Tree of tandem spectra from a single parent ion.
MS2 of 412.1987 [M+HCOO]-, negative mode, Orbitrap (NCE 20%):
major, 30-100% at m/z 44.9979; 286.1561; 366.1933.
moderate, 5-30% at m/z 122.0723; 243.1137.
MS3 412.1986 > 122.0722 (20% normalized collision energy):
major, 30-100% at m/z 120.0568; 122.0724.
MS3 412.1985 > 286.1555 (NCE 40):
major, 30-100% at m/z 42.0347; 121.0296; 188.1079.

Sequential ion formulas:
C21H26N5O4- -(C15H18N2O4)-> C6H8N3-
C21H26N5O4- -(C5H6N2O2)-> C16H20N3O2-
1. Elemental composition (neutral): C20H25N5O2
2. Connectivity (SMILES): O=C(NCc1ccc(C(=O)N2CCCCC2)cc1)N1CCn2cncc2C1
